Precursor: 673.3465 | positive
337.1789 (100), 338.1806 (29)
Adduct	[2M+H]+
Formula	C18H20N6O
Instrument	Bruker timsTOF Pro 2
Collision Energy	20 eV
Ccs	267.9
